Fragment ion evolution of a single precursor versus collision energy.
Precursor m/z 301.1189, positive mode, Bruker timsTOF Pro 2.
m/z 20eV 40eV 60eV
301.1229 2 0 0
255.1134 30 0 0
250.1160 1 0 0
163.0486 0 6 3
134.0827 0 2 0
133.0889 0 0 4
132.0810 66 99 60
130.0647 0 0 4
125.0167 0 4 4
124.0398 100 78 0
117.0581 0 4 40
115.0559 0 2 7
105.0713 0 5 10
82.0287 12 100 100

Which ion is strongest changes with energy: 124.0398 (C6H6NO2+) at the low end, 82.0287 (C4H4NO+) at the high end.
Adduct: [M+H]+
Fragments: 255.1134 C15H15N2O2+; 132.0810 C9H10N+; 124.0398 C6H6NO2+; 117.0581 C8H7N+; 82.0287 C4H4NO+
Formula: C16H16N2O4
Smiles: Cc1noc(C)c1C(=O)N1CCc2ccccc2C1C(=O)O
Name: 2-(3,5-dimethyl-1,2-oxazole-4-carbonyl)-1,2,3,4-tetrahydroisoquinoline-1-carboxylic acid
